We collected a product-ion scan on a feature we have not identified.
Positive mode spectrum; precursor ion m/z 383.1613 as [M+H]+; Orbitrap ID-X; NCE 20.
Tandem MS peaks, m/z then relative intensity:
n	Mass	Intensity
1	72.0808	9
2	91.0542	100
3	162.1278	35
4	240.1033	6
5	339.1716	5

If [M+H]+ is correct, the neutral compound is 383.1613 - 1.0073 = 382.1540 Da.
Elemental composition C18H23FN2O6 (0.0 ppm, RDBE 8), picked from 54 formulas within 5 ppm.
MS2 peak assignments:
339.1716 C17H24FN2O4+, loss of carbon dioxide (CO2)
162.1278 C11H16N+, loss of C7H8FNO6
91.0542 C7H7+, loss of C11H17FN2O6; benzyl/tropylium
72.0808 C4H10N+, loss of C14H14FNO6; valine immonium
Which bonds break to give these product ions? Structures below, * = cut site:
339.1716 *CC(NC(=O)C(NC(=O)OCc1ccccc1)C(C)C)C(=O)CF
91.0542 *Cc1ccccc1
72.0808 *NC(*)C(C)C
Output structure CC(C)C(NC(=O)OCc1ccccc1)C(=O)NC(CC(=O)O)C(=O)CF, formula C18H23FN2O6.
